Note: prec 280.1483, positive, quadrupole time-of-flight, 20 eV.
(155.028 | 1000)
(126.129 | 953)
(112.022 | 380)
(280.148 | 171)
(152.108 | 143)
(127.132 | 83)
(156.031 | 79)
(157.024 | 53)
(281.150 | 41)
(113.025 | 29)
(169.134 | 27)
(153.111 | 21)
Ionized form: [M+H]+. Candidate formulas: C14H21N3OS (+1.8 ppm), C9H16F3N7 (-3.2 ppm), C7H18FN9S (+7.3 ppm), C14H18FN3O2 (+9.7 ppm); 17 CHNOPSFCl formulas within 10 ppm. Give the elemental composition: C14H21N3OS. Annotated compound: N-[1-(1,3-thiazol-2-yl)ethyl]-7-azaspiro[3.5]nonane-7-carboxamide. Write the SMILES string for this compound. CC(NC(=O)N1CCC2(CCC2)CC1)c1nccs1.
